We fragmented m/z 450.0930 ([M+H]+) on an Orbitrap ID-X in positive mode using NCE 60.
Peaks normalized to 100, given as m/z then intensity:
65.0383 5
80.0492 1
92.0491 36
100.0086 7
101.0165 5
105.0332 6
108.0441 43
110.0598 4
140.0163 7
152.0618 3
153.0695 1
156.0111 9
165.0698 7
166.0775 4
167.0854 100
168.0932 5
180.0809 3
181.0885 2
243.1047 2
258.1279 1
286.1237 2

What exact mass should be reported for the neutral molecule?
449.0868
For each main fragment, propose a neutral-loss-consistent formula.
167.0854 C13H11+, 156.0111 C6H6NO2S+, 140.0163 C6H6NOS+, 100.0086 C3H4N2S+, 92.0491 C6H6N+
Label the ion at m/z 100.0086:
C3H4N2S+
What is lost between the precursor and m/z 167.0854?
C10H9N3O3S2
Best-fit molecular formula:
C23H19N3O3S2
Moieties:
amide, aniline nitrogen, sulfonamide, benzene ring, thiazole
Structure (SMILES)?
O=C(Nc1ccc(S(=O)(=O)Nc2nccs2)cc1)C(c1ccccc1)c1ccccc1
